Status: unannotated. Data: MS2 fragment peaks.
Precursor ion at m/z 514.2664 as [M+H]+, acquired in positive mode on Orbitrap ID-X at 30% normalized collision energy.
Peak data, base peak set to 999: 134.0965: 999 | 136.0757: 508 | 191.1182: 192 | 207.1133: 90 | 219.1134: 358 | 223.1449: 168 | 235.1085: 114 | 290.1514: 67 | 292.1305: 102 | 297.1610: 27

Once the [M+H]+ adduct is accounted for, M = 514.2664 - 1.0073 = 513.2591 Da.
Of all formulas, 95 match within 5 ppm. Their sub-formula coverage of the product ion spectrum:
C25H41FN3O3PS +0.2 ppm, 100%
C26H35N5O6 +0.8 ppm, 100%
C24H37F2N5O3S +1.2 ppm, 100%
C23H36FN5O7 -1.5 ppm, 100%
C22H42F2N3O4PS -2.0 ppm, 100%
Parsimony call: C26H35N5O6 (+0.8 ppm, RDBE 12) beats C23H36FN5O7, which covers the fragments equally but needs more heteroatom kinds.
Given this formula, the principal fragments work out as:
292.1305 C14H18N3O4+, loss of C12H18N2O2
235.1085 C12H15N2O3+, loss of C14H21N3O3
223.1449 C12H19N2O2+, loss of C14H17N3O4
219.1134 C12H15N2O2+, loss of C14H21N3O4
191.1182 C11H15N2O+, loss of C15H21N3O5
136.0757 C8H10NO+, loss of C18H26N4O5; tyrosine immonium
134.0965 C9H12N+, loss of C17H24N4O6
Final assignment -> DAMGO, C26H35N5O6, CC(NC(=O)C(N)Cc1ccc(O)cc1)C(=O)NCC(=O)N(C)C(Cc1ccccc1)C(=O)NCCO
Class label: Carboxylic acids and derivatives / Amino acids, peptides, and analogues
